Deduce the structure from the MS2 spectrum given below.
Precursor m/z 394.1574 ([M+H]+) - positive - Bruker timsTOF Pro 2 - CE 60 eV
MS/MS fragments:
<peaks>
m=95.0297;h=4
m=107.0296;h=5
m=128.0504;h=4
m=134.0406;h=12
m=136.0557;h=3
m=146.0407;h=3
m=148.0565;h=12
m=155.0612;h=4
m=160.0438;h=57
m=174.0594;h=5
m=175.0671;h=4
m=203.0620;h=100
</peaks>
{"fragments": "203.0620 C11H8FN2O+, 175.0671 C10H8FN2+, 174.0594 C10H7FN2+, 160.0438 C9H5FN2+, 146.0407 C9H5FN+, 95.0297 C6H4F+", "formula": "C22H20FN3O3", "groups": "ester; amide; methoxy; benzene ring; pyrazole; aryl fluoride", "smiles": "COC(=O)C1Cc2ccccc2CN1C(=O)c1cc(C)n(-c2cccc(F)c2)n1"}
